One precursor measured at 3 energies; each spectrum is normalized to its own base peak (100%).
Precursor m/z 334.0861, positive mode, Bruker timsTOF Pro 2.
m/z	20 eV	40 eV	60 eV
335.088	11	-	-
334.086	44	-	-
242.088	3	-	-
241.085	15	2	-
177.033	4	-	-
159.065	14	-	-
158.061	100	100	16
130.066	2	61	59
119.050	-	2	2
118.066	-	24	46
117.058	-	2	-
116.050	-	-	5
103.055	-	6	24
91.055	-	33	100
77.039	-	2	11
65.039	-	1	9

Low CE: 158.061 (C10H8NO+) most intense. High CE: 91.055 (C7H7+) most intense.
{"adduct": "[M+H]+", "fragments": "158.061 C10H8NO+, 130.066 C9H8N+, 118.066 C8H8N+, 91.055 C7H7+, 77.039 C6H5+", "formula": "C15H15N3O4S", "smiles": "CCS(=O)(=O)Cc1noc(-c2cc(-c3ccc(C)cc3)no2)n1"}
